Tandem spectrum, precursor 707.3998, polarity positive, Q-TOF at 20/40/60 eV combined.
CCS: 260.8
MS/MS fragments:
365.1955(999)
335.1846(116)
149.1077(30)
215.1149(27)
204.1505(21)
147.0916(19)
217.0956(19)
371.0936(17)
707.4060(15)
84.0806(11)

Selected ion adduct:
[2M+Na]+
MolecularFormula:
C19H26N4O2
Major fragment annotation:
365.1955 C19H26N4NaO2+, 335.1846 C18H24N4NaO+
Compound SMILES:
n1(C)ccc(C(=O)N2CC(N(CC)C(=O)c3ccn(C)c3C)C2)c1C
Identified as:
N-[1-(1,2-dimethyl-1H-pyrrole-3-carbonyl)azetidin-3-yl]-N-ethyl-1,2-dimethyl-1H-pyrrole-3-carboxamide
